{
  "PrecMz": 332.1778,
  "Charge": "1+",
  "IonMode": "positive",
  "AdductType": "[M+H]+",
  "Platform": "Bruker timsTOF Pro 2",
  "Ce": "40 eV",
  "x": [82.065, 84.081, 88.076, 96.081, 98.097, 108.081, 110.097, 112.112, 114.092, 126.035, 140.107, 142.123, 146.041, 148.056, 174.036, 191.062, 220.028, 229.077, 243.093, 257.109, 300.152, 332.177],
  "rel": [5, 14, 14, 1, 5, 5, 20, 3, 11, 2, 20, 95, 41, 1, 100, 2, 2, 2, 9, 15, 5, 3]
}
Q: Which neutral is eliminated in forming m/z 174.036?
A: C8H18N2O
Q: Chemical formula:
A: C18H22FN3O2
Q: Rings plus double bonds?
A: 9
Q: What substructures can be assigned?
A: amide, methoxy, tertiary amine, benzene ring, pyridine, piperidine, aryl fluoride
Q: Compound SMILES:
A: COCCN1CCC(NC(=O)c2cnc3c(F)cccc3c2)CC1
Q: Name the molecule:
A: 8-fluoro-N-[1-(2-methoxyethyl)piperidin-4-yl]quinoline-3-carboxamide
